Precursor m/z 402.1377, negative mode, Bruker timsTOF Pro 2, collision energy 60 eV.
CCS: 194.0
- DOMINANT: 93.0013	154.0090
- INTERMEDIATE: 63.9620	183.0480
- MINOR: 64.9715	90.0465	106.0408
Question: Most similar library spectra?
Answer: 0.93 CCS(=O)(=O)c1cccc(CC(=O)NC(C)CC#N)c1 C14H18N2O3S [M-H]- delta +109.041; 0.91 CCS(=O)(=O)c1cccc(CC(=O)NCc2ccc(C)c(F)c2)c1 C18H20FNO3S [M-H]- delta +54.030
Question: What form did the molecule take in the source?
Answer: [M+HCOO]-
Question: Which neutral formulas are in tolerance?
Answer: C20H23NO3S (-1.0 ppm), C18H17F2N5O (-1.7 ppm), C11H23N3O10 (+3.2 ppm), C10H24N5O7P (-5.1 ppm), C12H19F4N5O3 (-8.1 ppm); 67 CHNOPSFCl formulas within 10 ppm
Question: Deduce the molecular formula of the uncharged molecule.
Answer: C20H23NO3S
Question: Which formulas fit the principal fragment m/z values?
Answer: 183.0480 C9H11O2S-, 154.0090 C7H6O2S-, 93.0013 C2H5O2S-, 63.9620 O2S-
Question: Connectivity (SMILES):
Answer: CCS(=O)(=O)c1cccc(CC(=O)NCc2ccc(C3CC3)cc2)c1
Question: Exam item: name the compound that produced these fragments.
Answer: N-[(4-cyclopropylphenyl)methyl]-2-[3-(ethanesulfonyl)phenyl]acetamide
